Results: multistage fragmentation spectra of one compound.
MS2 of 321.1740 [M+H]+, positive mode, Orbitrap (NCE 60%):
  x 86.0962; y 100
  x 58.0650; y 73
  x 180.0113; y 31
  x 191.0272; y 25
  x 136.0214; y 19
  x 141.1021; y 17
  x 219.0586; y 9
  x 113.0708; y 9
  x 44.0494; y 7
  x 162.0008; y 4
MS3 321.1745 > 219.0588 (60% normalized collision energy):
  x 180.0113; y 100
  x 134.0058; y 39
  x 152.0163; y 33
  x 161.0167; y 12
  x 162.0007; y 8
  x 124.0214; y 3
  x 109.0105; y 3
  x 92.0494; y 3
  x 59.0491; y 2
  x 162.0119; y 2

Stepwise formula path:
C16H25N4OS+ -(C5H14N2)-> C11H11N2OS+
- Neutral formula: C16H24N4OS
- Structure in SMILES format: CN(C)CCCNCCCNC(=O)c1nc2ccccc2s1
